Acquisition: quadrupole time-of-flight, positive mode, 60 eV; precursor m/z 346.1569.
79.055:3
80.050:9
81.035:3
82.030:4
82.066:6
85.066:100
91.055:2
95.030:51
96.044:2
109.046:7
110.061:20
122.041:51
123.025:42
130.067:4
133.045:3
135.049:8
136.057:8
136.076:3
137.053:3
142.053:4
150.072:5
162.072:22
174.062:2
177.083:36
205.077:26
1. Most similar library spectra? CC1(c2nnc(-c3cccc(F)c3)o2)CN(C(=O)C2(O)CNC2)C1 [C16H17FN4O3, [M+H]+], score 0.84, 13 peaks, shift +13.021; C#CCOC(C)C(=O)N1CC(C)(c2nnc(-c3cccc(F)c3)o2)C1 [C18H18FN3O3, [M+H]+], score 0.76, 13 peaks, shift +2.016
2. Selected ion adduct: [M+H]+
3. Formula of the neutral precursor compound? C18H20FN3O3
4. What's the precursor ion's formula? C18H21FN3O3+
5. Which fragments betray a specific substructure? 109.046 = fluorobenzyl
6. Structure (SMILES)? Fc1cccc(-c2nnc(C3(C)CN(C(=O)C4(OC)CCC4)C3)o2)c1
